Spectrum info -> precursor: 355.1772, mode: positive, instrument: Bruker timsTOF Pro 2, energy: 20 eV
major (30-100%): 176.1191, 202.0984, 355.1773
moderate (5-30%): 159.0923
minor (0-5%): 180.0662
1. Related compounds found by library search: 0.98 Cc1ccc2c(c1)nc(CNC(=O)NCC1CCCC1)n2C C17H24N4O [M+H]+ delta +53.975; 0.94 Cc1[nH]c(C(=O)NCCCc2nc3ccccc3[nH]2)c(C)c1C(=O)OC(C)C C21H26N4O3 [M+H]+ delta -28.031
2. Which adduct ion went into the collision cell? [M+H]+
3. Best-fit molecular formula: C19H22N4O3
4. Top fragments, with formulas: 202.0984 C11H12N3O+, 176.1191 C10H14N3+, 159.0923 C10H11N2+
5. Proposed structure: COC(=O)c1c(C)[nH]c(C(=O)NCCCc2nc3ccccc3[nH]2)c1C
